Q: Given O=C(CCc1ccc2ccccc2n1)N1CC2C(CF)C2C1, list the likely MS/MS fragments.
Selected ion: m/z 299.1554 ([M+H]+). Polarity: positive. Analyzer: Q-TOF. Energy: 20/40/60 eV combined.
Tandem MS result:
101.0392 21
115.0547 20
128.0500 272
142.0657 51
156.0813 530
184.0763 999
299.1560 105
